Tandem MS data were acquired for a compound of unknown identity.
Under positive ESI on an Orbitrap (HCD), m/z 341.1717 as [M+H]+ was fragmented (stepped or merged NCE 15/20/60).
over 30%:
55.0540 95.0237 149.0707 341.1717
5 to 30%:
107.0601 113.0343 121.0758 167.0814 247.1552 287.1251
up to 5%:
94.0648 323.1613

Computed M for [M+H]+: 341.1717 - 1.0073 = 340.1644
Of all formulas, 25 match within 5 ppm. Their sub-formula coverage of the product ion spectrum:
C17H20N6O2 -1.0 ppm, 100%
C16H24N2O6 +2.9 ppm, 93%
C14H21FN6O3 -4.4 ppm, 97%
Taking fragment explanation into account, C17H20N6O2 ranks highest (-1.0 ppm; RDBE 11).
Fragment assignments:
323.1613 C17H19N6O+, loss of water (H2O)
287.1251 C13H15N6O2+, loss of C4H6
149.0707 C8H9N2O+, loss of C9H12N4O
121.0758 C7H9N2+, loss of C10H12N4O2
107.0601 C6H7N2+, loss of C11H14N4O2
95.0237 C4H3N2O+, loss of C13H18N4O
55.0540 C4H7+, loss of C13H14N6O2
Bond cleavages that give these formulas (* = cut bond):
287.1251 *n1nccc1C(=O)Nc1n[nH]c2cc(C)n(CC)c(=O)c12
149.0707 *C(=O)c1ccnn1C1CCC1
121.0758 *c1ccnn1C1CCC1
95.0237 *C(=O)c1ccnn1*
Answer: C17H20N6O2, CCn1c(C)cc2[nH]nc(NC(=O)c3ccnn3C3CCC3)c2c1=O
